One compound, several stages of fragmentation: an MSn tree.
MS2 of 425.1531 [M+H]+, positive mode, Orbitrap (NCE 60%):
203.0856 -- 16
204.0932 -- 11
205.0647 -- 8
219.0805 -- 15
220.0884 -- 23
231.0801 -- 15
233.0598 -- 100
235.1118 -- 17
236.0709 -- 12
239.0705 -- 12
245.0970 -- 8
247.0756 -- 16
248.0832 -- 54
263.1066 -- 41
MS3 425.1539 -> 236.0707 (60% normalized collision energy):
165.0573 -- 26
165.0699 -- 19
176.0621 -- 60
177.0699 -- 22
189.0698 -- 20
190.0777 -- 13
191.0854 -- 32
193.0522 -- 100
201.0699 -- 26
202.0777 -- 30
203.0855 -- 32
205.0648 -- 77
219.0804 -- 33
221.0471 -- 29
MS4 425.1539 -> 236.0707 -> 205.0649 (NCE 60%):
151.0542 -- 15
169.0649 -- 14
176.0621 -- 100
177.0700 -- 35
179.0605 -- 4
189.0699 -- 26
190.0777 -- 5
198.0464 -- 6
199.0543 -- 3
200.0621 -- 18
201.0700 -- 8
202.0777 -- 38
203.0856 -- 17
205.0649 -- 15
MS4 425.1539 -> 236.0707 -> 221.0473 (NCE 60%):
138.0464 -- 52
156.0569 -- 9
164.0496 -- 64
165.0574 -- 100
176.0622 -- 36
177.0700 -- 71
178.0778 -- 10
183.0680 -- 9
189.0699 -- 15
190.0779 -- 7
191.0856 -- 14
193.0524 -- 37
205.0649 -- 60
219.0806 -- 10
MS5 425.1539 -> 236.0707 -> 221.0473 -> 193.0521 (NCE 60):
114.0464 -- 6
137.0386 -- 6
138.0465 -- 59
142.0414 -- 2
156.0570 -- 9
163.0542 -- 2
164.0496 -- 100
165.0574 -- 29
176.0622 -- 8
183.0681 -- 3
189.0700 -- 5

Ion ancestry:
C23H25N2O4S+ -(C8H15NO2S)-> C15H10NO2+ -(HNO)-> C15H9O+
C23H25N2O4S+ -(C8H15NO2S)-> C15H10NO2+ -(CH3)-> C14H7NO2+ -(CO)-> C13H7NO+
{"formula": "C23H24N2O4S", "smiles": "CCCC1=C(C(=O)OCC)C(c2c(OC)ccc3ccccc23)N2C(=O)CSC2=N1", "name": "ETHYL 5-(2-METHOXYNAPHTHALEN-1-YL)-3-OXO-7-PROPYL-2H,3H,5H-[1,3]THIAZOLO[3,2-A]PYRIMIDINE-6-CARBOXYLATE"}
